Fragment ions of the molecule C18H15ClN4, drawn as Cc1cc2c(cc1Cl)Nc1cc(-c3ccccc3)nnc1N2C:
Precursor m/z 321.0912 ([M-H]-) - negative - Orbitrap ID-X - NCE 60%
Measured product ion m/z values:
73.9797 (4), 131.0607 (6, C8H7N2-), 155.0607 (3, C10H7N2-), 156.0559 (7), 177.0217 (2), 285.1140 (3, C18H13N4-), 306.0666 (42, C17H11ClN4-), 321.0901 (100, C18H14ClN4-)
